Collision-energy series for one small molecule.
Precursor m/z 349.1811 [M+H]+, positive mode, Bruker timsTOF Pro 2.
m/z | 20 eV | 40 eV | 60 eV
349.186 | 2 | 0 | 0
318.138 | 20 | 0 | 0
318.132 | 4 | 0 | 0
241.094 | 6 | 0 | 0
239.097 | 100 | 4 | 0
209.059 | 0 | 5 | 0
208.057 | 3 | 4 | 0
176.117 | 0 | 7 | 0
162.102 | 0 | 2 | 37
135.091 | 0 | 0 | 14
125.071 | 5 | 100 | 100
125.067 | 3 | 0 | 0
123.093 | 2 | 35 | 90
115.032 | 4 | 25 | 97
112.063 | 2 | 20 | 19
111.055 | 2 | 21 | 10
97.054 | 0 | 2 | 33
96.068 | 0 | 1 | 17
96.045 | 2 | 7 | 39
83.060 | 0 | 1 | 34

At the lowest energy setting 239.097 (C10H15N4OS+) is the base peak; at the highest, 125.071 (C6H9N2O+) is.
- Elemental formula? C16H24N6OS
- 2D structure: CCc1nnc(CNC2CC(=O)N(C)C2c2c(C)nn(C)c2C)s1
